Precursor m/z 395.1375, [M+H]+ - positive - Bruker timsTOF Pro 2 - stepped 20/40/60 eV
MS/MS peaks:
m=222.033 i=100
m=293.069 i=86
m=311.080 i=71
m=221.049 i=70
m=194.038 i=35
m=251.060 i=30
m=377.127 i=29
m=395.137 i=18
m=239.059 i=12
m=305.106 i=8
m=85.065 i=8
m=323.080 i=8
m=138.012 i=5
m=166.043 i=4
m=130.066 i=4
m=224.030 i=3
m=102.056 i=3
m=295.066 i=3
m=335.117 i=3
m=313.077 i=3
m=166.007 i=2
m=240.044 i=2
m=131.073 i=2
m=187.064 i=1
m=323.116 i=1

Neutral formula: C19H23ClN2O5. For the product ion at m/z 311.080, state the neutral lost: C5H8O. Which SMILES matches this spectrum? O=C(O)CCN(C(=O)C1CCN(c2ccc(Cl)cc2)C1=O)C1CCOCC1.
